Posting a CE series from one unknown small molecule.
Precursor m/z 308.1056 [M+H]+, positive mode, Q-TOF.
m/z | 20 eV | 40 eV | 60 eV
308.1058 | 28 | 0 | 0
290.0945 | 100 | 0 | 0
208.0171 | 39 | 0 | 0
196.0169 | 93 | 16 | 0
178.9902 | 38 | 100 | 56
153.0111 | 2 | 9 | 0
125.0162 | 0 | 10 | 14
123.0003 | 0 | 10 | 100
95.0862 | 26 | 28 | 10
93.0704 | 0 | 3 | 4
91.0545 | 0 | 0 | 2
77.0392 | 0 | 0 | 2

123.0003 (C7H4Cl+) becomes the base peak at high energy, while 290.0945 (C16H17ClNO2+) holds that role at low energy.
Determine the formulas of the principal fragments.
290.0945 C16H17ClNO2+; 208.0171 C10H7ClNO2+; 196.0169 C9H7ClNO2+; 178.9902 C9H4ClO2+; 125.0162 C7H6Cl+; 123.0003 C7H4Cl+; 95.0862 C7H11+
Formula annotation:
C16H18ClNO3
Suggested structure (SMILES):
O=C(NCC1(CO)CCCC1)c1cc2cc(Cl)ccc2o1
